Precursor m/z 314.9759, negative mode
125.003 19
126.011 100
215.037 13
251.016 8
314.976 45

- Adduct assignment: [M-H]-
- Mass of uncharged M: 315.9840
- Formula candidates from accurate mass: C10H6ClFN4O3S (-0.4 ppm), C8H2F2N6O4S (+1.7 ppm), C11H10ClN2O3PS (-2.1 ppm), C12H10Cl2N2O2S (-2.6 ppm), C13H11Cl2O3P (+2.8 ppm); 43 CHNOPSFCl formulas within 5 ppm
- What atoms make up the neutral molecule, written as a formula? C12H10Cl2N2O2S
- SMILES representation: Nc1cc(S(=O)(=O)Nc2ccccc2Cl)ccc1Cl
- Which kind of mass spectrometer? Orbitrap ID-X
- Which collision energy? NCE 45%
